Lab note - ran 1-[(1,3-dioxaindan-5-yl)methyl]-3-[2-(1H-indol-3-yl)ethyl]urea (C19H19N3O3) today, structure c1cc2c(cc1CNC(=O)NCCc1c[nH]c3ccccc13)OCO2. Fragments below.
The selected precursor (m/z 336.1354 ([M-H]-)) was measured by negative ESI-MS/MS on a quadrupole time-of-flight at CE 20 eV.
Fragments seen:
- Large: 159.093 [C10H11N2-] 336.136 [C19H18N3O3-]
- Medium: 193.062 [C9H9N2O3-] 202.098 [C11H12N3O-]
- Small: 142.066 [C10H8N-]
Ion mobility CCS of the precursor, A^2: 177.3
